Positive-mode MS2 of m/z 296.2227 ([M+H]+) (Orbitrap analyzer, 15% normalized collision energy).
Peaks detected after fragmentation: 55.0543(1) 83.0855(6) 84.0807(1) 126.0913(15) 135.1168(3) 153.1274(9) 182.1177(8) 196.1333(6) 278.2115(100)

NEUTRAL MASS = 295.2147
CANDIDATE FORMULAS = C10H29N7OS (0.0 ppm), C14H30FNO4 (-1.6 ppm), C17H29NO3 (+2.3 ppm); 4 CHNOPSFCl formulas within 5 ppm
FORMULA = C17H29NO3
FRAGMENTS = 278.2115 C17H28NO2+, 196.1333 C11H18NO2+, 182.1177 C10H16NO2+, 153.1274 C10H17O+, 126.0913 C7H12NO+
SMILES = CC(O)(CC(=O)NC1CCOC2(CCCCC2)C1)C1CC1
